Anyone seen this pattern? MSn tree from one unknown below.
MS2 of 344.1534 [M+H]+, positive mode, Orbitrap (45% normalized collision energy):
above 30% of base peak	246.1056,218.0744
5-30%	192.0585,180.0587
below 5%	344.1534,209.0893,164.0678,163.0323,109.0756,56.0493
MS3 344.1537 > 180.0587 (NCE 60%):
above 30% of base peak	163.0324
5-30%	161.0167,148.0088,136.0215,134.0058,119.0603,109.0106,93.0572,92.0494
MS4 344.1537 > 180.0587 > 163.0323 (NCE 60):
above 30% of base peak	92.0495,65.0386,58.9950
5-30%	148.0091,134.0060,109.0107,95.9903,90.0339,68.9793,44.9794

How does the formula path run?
C17H22N5OS+ -(C9H12N2O)-> C8H10N3S+ -(H3N)-> C8H7N2S+
Q: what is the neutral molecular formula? C17H21N5OS
Tentative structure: CCc1nc(C2CCCCN2c2ncnc3sc(C)c(C)c23)no1
